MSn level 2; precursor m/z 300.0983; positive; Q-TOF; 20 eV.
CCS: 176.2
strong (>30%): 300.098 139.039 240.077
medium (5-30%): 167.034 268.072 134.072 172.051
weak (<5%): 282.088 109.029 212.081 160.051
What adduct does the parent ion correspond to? [M+H]+
Which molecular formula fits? C15H13N3O4
Structure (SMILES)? COC(=O)Cc1occc1C(=O)Nc1ccc2[nH]ncc2c1
